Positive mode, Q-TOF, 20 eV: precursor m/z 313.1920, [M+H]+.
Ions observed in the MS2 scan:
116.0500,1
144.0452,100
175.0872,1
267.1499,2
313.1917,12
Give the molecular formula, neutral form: C19H24N2O2. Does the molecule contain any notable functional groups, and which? amide; pyridine. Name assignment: N-{3-ethoxyspiro[3.3]heptan-1-yl}-N-methylindolizine-2-carboxamide. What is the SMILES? CCOC1CC(N(C)C(=O)c2cc3ccccn3c2)C12CCC2.
